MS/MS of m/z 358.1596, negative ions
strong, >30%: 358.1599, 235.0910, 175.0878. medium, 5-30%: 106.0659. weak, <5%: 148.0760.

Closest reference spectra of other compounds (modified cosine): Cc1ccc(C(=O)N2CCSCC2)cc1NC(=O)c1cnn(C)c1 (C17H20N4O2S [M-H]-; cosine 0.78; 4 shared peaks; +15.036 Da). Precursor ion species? [M-H]-. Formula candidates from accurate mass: C19H25N3O2S (+0.4 ppm), C18H27ClFNO3 (+1.5 ppm), C11H21F4N7O2 (-6.7 ppm), C14H31FNO4PS (-7.4 ppm); 63 CHNOPSFCl formulas within 10 ppm. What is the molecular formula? C19H25N3O2S. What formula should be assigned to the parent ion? C19H24N3O2S-. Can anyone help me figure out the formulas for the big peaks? 235.0910 C12H15N2OS-; 175.0878 C10H11N2O-; 148.0760 C9H10NO-; 106.0659 C7H8N-. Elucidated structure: Cc1c(NC(=O)C2CC3CCC2N3)cccc1C(=O)N1CCSCC1. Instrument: Bruker timsTOF Pro 2. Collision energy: stepped 20/40/60 eV. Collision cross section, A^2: 192.5.
